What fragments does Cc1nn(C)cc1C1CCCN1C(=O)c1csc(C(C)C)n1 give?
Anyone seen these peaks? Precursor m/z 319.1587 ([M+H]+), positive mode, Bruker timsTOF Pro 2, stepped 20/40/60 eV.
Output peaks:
83.991 110
93.058 27
109.076 29
126.038 75
133.077 25
149.108 201
154.033 999
172.044 47
223.091 520
Collision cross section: 261.0
